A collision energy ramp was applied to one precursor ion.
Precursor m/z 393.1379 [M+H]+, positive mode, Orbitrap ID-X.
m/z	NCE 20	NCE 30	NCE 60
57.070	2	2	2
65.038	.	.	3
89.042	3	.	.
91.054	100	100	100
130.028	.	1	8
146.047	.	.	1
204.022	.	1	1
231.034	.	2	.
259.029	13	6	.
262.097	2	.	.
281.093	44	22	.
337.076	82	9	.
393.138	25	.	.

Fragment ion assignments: 337.076 C17H13N4O2S+; 259.029 C11H7N4O2S+; 91.054 C7H7+. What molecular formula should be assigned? C21H20N4O2S. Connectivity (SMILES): CCC(C)Sc1nnc(-c2nn(Cc3ccccc3)c(=O)c3ccccc23)o1.
